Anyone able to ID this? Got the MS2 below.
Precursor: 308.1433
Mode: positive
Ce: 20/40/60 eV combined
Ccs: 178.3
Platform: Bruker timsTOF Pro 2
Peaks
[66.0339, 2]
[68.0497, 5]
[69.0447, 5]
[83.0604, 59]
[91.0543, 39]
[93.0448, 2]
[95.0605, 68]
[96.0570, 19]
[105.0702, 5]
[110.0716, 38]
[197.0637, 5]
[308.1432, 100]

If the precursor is [M+H]+, then M = 308.1433 - 1.0073 = 307.1360 Da.
With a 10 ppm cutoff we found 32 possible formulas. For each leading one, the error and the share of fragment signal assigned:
C8H21N9S2 -0.4 ppm, 100%
C13H15F2N7 +1.1 ppm, 100%
C15H21N3O2S +1.9 ppm, 100%
C10H22ClN7S +4.7 ppm, 100%
Explained-intensity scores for C15H21N3O2S and C8H21N9S2 are indistinguishable; the molecular formula is C15H21N3O2S (+1.9 ppm, RDBE 7).
Interpretation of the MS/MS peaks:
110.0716 C5H8N3+, loss of C10H14O2S
96.0570 C4H6N3+, loss of C11H16O2S
95.0605 C5H7N2+, loss of C10H15NO2S
83.0604 C4H7N2+, loss of C11H15NO2S
69.0447 C3H5N2+, loss of C12H17NO2S
Top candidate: 2-tert-butyl-N-[(1-methyl-1H-pyrazol-4-yl)methyl]benzene-1-sulfonamide, C15H21N3O2S, SMILES Cn1cc(CNS(=O)(=O)c2ccccc2C(C)(C)C)cn1
